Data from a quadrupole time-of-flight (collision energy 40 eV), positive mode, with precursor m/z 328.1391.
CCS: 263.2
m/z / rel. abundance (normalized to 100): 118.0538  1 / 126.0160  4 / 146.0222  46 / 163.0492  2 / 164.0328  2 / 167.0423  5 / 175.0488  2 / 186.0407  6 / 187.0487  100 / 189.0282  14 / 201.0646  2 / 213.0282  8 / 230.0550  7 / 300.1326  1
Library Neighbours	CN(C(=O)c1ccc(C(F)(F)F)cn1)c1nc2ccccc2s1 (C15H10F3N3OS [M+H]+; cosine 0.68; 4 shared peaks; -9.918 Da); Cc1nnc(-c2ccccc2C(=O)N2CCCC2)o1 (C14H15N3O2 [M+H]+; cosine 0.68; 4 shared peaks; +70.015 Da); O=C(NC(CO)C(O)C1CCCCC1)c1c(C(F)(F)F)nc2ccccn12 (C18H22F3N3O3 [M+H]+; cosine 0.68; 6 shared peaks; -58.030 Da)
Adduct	[M+H]+
Formula	C14H16F3N5O
Fragments	186.0407 C8H4N5O+; 146.0222 C6H3F3N+
Smiles	c1(C(F)(F)F)ccc(-n2cc(C(=O)NCC(C)(C)C)nn2)nc1
